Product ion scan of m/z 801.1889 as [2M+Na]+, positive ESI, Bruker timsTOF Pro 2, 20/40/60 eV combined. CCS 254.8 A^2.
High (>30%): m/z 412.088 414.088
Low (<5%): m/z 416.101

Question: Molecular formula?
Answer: C20H24BrNO2
Question: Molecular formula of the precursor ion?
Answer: C40H48Br2N2NaO4+
Question: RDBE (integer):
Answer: 9
